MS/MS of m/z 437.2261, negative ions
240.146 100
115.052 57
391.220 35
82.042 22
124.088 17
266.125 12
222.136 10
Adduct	[M+HCOO]-
Candidate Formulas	C17H28N8O3 (-1.4 ppm), C14H31F3N4O5 (+8.3 ppm), C10H30F2N10O2S (+9.4 ppm), C14H32N8O3S (-10.0 ppm); 51 CHNOPSFCl formulas within 10 ppm
Formula	C17H28N8O3
Fragments	391.220 C17H27N8O3-, 240.146 C10H18N5O2-, 115.052 C4H7N2O2-
Smiles	CC(C)n1nccc1NC(=O)NCC(O)CNC(=O)Nc1ccnn1C(C)C
Instrument	Bruker timsTOF Pro 2
Collision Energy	20/40/60 eV combined
Ccs	208.2
